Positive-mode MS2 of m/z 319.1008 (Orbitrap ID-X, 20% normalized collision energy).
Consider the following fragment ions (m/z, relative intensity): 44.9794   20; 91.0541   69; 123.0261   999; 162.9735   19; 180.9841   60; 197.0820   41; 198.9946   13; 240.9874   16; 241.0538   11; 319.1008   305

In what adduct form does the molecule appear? [M+H]+
Peak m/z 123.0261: C7H7S+
Neutral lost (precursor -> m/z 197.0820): C7H6S
MolecularFormula: C18H14N4S
Equivalents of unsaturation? 14
Assigned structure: c1ccc(CSc2ccc3nnc(-c4ccccc4)n3n2)cc1
Library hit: 6-(benzylthio)-3-phenyl-[1,2,4]triazolo[4,3-b]pyridazine
